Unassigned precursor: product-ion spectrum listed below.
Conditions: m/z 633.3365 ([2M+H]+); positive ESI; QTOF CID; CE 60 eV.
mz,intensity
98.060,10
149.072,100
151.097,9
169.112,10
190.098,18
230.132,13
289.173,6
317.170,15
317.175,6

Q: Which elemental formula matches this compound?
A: C15H20N6O2
Q: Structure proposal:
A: C1CN(C(=O)c2[nH]nc3c2CCCC3)CC1(O)Cn1ccnn1
